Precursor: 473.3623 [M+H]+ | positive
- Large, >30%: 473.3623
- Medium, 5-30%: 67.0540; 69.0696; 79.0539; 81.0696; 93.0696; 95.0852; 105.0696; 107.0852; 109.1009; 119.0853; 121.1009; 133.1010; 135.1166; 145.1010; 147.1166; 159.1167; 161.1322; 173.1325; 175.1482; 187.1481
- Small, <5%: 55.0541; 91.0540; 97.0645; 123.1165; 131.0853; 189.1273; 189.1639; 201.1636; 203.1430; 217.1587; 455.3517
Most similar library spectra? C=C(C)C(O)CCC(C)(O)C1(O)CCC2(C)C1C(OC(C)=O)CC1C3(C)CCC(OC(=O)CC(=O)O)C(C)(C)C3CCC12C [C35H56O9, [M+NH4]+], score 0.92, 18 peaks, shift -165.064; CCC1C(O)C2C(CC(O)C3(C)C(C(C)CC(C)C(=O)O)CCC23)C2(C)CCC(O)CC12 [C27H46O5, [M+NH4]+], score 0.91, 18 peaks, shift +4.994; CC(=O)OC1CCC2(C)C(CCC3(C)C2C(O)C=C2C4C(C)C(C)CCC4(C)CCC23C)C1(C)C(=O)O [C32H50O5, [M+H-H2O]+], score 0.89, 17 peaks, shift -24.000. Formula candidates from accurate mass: C30H48O4 (-0.5 ppm), C25H48F4O3 (+2.3 ppm), C18H46ClFN10O (+4.6 ppm); 19 CHNOPSFCl formulas within 5 ppm. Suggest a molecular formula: C30H48O4. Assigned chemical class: Steroids and steroid derivatives / Cucurbitacins. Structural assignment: CC(C)(O)C=CC(O)C(C)C1CCC2(C)C3C(=O)C=C4C(CCC(O)C4(C)C)C3(C)CCC12C. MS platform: Orbitrap ID-X. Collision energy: merged NCE 20/45/60.
